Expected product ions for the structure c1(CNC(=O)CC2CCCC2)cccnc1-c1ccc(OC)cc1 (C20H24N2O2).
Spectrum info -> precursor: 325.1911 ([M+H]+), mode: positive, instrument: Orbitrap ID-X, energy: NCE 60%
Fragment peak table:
# intense
183.0681 [C12H9NO+],198.0916 [C13H12NO+]
# moderate
155.0730 [C11H9N+],215.1184 [C13H15N2O+],55.0542 [C4H7+],167.0732 [C12H9N+],83.0855 [C6H11+]
# faint
186.0916 [C12H12NO+],196.0760 [C13H10NO+],213.1024 [C13H13N2O+],154.0655 [C11H8N+]
